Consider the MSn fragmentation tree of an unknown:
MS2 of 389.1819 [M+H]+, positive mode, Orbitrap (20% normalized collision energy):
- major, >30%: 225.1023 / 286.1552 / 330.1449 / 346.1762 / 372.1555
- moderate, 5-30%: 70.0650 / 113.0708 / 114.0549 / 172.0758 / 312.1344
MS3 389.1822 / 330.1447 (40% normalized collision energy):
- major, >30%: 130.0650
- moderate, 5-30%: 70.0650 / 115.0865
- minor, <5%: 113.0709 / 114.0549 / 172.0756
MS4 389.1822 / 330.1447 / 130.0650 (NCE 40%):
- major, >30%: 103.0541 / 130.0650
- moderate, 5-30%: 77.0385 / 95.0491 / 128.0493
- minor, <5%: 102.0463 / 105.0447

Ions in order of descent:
C19H25N4O5+, minus C2H5NO gives C17H20N3O4+, minus C8H12N2O4 gives C9H8N+
FORMULA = C19H24N4O5
SMILES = CC(=O)c1cn(CCC(=O)NC(CCCNC(N)=O)C(=O)O)c2ccccc12
